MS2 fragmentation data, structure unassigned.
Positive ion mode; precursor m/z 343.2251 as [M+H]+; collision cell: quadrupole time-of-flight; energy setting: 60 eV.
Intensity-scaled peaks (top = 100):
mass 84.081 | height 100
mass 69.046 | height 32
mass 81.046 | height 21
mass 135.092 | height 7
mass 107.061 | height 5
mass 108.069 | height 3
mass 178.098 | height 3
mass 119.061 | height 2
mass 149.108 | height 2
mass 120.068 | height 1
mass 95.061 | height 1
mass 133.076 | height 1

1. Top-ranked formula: C18H26N6O
2. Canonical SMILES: O=C(NCc1ccn(C2CCCC2)n1)N1CCCCC1c1ncc[nH]1
